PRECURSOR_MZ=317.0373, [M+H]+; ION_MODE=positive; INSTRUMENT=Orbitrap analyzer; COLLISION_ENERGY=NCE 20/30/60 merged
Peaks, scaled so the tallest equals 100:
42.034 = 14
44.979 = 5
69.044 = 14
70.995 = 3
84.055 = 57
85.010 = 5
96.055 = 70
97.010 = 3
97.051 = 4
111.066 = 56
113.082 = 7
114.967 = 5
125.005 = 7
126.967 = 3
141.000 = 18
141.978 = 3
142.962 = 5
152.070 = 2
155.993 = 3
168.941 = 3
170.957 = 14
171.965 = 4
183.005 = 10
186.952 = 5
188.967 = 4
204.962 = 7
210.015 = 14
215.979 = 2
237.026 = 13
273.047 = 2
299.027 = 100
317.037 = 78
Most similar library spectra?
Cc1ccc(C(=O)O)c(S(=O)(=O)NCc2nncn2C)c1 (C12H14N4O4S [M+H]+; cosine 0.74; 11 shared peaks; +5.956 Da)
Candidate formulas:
C10H12N4O4S2 (+0.1 ppm), C7H8ClF3N6O3 (+0.5 ppm), C18H8N2O2S (-2.0 ppm), C12H7F3N2O5 (-2.2 ppm), C11H11ClFN4O2P (+2.5 ppm); 43 CHNOPSFCl formulas within 5 ppm
Chemical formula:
C10H12N4O4S2
Main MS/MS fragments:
299.027 C10H11N4O3S2+, 141.000 C6H5O2S+, 111.066 C4H7N4+, 96.055 C4H6N3+, 84.055 C3H6N3+
Translate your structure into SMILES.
Cc1csc(C(=O)O)c1S(=O)(=O)NCc1nncn1C
